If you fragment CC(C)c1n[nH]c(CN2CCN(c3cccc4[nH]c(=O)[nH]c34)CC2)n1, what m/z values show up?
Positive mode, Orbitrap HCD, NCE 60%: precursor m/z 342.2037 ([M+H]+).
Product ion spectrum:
strong (>30%): 70.0650 216.1008
medium (5-30%): 42.0338 58.0650 132.0556 160.0506 172.0505 173.0585 174.0663 188.0819
weak (<5%): 171.0554 231.1243
